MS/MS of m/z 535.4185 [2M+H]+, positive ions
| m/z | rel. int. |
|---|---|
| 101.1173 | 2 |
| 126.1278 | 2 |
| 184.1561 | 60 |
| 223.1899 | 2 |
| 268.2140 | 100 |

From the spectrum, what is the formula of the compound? C13H25N5O. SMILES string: CC(C)CC(=O)N(CCc1nn[nH]n1)CC(C)(C)C. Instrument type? Bruker timsTOF Pro 2. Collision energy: stepped 20/40/60 eV. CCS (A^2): 227.6.
